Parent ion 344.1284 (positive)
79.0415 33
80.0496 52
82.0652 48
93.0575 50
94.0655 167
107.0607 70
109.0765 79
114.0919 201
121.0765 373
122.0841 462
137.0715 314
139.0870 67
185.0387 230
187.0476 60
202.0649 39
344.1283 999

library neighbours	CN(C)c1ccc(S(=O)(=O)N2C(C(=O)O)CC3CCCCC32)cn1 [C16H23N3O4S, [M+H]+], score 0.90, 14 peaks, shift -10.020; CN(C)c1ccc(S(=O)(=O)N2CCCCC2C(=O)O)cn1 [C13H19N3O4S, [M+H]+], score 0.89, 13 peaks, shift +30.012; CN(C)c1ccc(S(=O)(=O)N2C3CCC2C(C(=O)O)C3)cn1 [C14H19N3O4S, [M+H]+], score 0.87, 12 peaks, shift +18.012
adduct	[M+H]+
formula	C14H21N3O5S
fragments	185.0387 C7H9N2O2S+, 122.0841 C7H10N2+, 121.0765 C7H9N2+, 114.0919 C6H12NO+, 109.0765 C6H9N2+, 107.0607 C6H7N2+, 94.0655 C6H8N+, 80.0496 C5H6N+
smiles	COCC1(C(=O)O)CCCN1S(=O)(=O)c1ccc(N(C)C)nc1
instrument	Bruker timsTOF Pro 2
collision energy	20/40/60 eV combined
ccs	177.5
